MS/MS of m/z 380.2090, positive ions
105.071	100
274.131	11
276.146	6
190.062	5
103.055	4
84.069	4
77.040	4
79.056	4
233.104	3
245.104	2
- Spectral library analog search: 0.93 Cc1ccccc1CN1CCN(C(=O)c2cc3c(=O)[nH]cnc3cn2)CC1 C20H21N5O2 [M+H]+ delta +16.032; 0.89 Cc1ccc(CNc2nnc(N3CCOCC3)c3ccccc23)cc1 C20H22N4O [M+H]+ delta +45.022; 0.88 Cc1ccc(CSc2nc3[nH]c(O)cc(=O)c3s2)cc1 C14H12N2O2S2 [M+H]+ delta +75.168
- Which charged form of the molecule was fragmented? [M+H]+
- Assigned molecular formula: C21H25N5O2
- Major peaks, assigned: 276.146 C13H18N5O2+; 274.131 C13H16N5O2+; 190.062 C9H8N3O2+; 105.071 C8H9+; 103.055 C8H7+
- functional_groups: amide, tertiary amine, benzene ring, pyridine, piperazine, pyrazole
- Enter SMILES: Cc1cc(C(=O)N2CCN(Cc3ccccc3C)CC2)c2c(=O)[nH]n(C)c2n1
- Which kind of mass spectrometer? Bruker timsTOF Pro 2
- Which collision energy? 40 eV
- Collision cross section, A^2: 192.1
